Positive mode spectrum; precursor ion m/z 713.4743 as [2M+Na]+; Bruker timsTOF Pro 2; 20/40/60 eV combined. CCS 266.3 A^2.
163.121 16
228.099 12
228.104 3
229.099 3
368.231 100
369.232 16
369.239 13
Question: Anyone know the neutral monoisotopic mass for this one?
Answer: 345.2416
Question: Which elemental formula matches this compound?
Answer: C20H31N3O2
Question: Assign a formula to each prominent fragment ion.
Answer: 368.231 C20H31N3NaO2+, 228.099 C12H15NNaO2+, 163.121 C8H16N2Na+
Question: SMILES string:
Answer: CC(C)Oc1ccc(CCNC(=O)N2CCC3CCC(C2)N3C)cc1
